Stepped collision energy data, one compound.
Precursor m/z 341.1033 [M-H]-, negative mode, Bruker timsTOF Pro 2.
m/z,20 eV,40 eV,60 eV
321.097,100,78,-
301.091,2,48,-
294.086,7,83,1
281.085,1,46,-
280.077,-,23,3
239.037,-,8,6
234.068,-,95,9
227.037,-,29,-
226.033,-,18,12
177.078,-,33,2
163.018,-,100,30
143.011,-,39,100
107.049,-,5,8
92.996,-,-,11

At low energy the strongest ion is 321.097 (C15H12F3N4O-), but at high energy 143.011 (C7H2F3-) outgrows it.
Fragments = 321.097 C15H12F3N4O-, 301.091 C15H11F2N4O-, 294.086 C14H11F3N3O-, 281.085 C15H10FN4O-, 234.068 C14H8N3O-, 177.078 C8H9N4O-, 163.018 C7H3F4-, 143.011 C7H2F3-
Formula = C15H14F4N4O
Smiles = O=C(c1cccc(C(F)(F)F)c1F)N1CCCCC1c1nc[nH]n1
Name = 1-[2-fluoro-3-(trifluoromethyl)benzoyl]-2-(1H-1,2,4-triazol-3-yl)piperidine
